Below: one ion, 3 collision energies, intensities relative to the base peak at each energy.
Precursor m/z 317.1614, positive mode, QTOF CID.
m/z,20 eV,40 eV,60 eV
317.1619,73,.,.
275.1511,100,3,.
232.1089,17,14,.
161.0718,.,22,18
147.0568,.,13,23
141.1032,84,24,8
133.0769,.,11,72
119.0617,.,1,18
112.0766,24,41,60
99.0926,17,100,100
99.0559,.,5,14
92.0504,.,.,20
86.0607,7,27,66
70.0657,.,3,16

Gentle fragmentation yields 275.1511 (C14H19N4O2+) as the main ion, while stronger fragmentation makes 99.0926 (C5H11N2+) the main ion.
Ion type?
[M+H]+
What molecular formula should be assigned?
C16H20N4O3
Any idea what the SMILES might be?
N1(CC(=O)N2CC(=O)Nc3ccccc32)CCNC(=O)CC1C
State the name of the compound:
4-[2-(7-methyl-5-oxo-1,4-diazepan-1-yl)acetyl]-1,2,3,4-tetrahydroquinoxalin-2-one
